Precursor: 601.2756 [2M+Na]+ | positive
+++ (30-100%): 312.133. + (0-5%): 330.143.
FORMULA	C15H19N3O3
PRECURSOR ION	C30H38N6NaO6+
INSTRUMENT	Bruker timsTOF Pro 2
COLLISION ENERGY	20 eV
CCS	267.2
